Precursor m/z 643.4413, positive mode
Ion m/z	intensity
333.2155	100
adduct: [2M+Na]+
neutral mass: 310.2256
formula: C17H30N2O3
fragments: 333.2155 C17H30N2NaO3+
instrument: Bruker timsTOF Pro 2
collision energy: 40 eV
ccs: 272.5
